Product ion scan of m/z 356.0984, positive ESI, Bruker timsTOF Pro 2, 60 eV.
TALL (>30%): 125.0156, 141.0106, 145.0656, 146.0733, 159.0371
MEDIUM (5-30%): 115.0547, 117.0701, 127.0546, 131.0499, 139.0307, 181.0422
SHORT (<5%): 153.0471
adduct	[M+H]+
formula	C16H16ClF2N3O2
groups	amide, benzene ring, pyrazole, aryl chloride
smiles	O=C(NC1CCCOc2cc(Cl)ccc21)c1ccn(CC(F)F)n1
name	N-(8-chloro-2,3,4,5-tetrahydro-1-benzoxepin-5-yl)-1-(2,2-difluoroethyl)-1H-pyrazole-3-carboxamide
